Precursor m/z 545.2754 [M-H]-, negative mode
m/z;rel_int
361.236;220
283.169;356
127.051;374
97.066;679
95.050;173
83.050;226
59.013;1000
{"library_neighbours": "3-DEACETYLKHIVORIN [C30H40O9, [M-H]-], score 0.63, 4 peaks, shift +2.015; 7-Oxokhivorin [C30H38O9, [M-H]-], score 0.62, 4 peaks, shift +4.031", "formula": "C30H42O9", "fragments": "97.066 C6H9O-; 95.050 C6H7O-; 83.050 C5H7O-; 59.013 C2H3O2-", "diagnostic_ions": "59.013 = acetate or sugar cross-ring ion", "smiles": "CC(=O)OC1CC(OC(C)=O)C2(C)C(CC(O)C3(C)C2CCC2(C)C(C4=CC(=O)OC4O)CC4OC423)C1(C)C", "instrument": "Orbitrap ID-X", "collision_energy": "NCE 60"}
